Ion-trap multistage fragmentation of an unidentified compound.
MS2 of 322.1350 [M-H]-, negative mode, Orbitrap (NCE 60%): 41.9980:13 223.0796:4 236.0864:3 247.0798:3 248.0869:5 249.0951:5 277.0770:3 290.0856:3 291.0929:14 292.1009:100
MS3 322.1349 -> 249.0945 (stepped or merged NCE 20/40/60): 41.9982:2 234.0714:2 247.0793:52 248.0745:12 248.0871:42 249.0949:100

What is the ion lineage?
C19H17FN3O- -(C2H5N2O)-> C17H12FN-
Formula: C19H18FN3O
Class: Indoles and derivatives / Indoles
Name: Rucaparib
Smiles: CNCc1ccc(-c2[nH]c3cc(F)cc4c3c2CCNC4=O)cc1
